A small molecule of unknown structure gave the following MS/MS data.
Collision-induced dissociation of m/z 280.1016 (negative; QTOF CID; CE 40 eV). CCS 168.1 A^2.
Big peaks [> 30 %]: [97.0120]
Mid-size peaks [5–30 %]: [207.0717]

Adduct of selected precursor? [M-H]-. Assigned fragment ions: 207.0717 C11H13NOS-, 97.0120 C5H5S-. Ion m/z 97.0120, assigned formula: C5H5S-. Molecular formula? C14H19NO3S. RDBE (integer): 6. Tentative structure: Cc1cscc1C(=O)N1CCCCC1CCC(=O)O.
